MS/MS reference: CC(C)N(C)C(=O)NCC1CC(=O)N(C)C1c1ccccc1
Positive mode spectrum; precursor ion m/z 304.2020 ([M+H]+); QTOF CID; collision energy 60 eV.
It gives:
91.0547   100% "C7H7+"
115.0549   27% "C9H7+"
116.0627   14% "C9H8+"
117.0705   34% "C9H9+"
127.0557   18% "C10H7+"
128.0628   37% "C10H8+"
129.0712   51% "C10H9+"
131.0859   13% "C10H11+"
